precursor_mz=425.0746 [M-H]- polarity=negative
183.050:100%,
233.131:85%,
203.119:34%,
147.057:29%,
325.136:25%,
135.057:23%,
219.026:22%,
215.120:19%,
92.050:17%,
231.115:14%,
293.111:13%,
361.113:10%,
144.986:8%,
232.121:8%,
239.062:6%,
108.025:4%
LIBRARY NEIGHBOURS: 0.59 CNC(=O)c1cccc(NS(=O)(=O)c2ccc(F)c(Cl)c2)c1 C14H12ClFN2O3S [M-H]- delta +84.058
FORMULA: C19H20ClFN2O4S
SMILES: O=C(c1ccc(NS(=O)(=O)c2cc(F)ccc2Cl)cc1)N1CCC(CO)CC1
INSTRUMENT: Bruker timsTOF Pro 2
COLLISION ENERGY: 60 eV
CCS: 201.9
